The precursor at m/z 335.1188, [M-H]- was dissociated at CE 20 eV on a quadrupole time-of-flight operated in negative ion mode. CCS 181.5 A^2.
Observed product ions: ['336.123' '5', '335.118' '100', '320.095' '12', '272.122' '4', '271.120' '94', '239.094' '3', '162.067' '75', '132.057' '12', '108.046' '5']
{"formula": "C15H20N4O3S", "groups": "amide; methoxy; pyridine; pyrazole", "smiles": "COc1c(C(=O)NCC2(S(C)=O)CCC2)cnc2c1cnn2C"}
